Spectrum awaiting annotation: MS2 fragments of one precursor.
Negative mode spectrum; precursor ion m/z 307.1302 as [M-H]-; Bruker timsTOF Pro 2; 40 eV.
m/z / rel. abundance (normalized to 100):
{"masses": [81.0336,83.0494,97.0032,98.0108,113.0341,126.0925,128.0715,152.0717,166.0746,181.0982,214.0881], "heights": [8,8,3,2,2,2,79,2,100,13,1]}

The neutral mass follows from [M-H]- as 307.1302 + 1.0073 = 308.1375 Da.
Tolerance 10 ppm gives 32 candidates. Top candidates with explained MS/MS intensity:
C15H20N2O5 +0.8 ppm, 100%
C12H21FN2O6 -2.9 ppm, 100%
C10H21ClN6O3 +3.6 ppm, 100%
C11H16N8O3 +9.5 ppm, 100%
On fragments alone C15H20N2O5 and C11H16N8O3 are a draw. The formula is C15H20N2O5 (+0.8 ppm, RDBE 7).
The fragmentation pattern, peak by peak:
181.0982 C9H13N2O2-, loss of C6H6O3
166.0746 C8H10N2O2-, loss of C7H9O3
128.0715 C6H10NO2-, loss of C9H9NO3
83.0494 C5H7O-, loss of C10H12N2O4
81.0336 C5H5O-, loss of C10H14N2O4
Likely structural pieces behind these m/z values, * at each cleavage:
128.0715 *N1CCCC(C(=O)O)C1
83.0494 *c1occc1C
81.0336 *c1occc1C
The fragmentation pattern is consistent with Cc1ccoc1C(=O)N(C)CC(=O)N1CCCC(C(=O)O)C1, formula C15H20N2O5.
Without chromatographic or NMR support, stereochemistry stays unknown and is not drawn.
